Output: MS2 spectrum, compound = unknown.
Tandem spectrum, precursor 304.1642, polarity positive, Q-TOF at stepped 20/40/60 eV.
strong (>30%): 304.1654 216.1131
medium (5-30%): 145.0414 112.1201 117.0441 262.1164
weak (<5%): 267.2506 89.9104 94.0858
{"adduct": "[M+Na]+", "formula": "C14H23N3O3", "smiles": "COCc1nc(OC)cc(N2CC(C)C(C)(CO)C2)n1"}
